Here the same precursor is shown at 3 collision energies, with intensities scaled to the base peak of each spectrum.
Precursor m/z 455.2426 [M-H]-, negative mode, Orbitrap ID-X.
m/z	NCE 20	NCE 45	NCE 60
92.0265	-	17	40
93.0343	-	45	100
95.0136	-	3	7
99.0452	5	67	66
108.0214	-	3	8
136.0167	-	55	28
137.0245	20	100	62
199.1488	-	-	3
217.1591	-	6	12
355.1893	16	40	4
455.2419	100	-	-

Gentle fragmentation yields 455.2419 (C27H35O6-) as the main ion, while stronger fragmentation makes 93.0343 (C6H5O-) the main ion.
1. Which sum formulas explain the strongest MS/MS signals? 217.1591 C15H21O-, 137.0245 C7H5O3-, 136.0167 C7H4O3-, 99.0452 C5H7O2-, 93.0343 C6H5O-, 92.0265 C6H4O-
2. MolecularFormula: C27H36O6
3. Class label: Lipids and lipid-like molecules > Prenol lipids > Sesquiterpenoids
4. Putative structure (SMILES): C1(OC(=O)C(C)=CC)C=C(C)CC(OC(=O)c2ccc(O)cc2)C2C1(C)CCC2(O)C(C)C
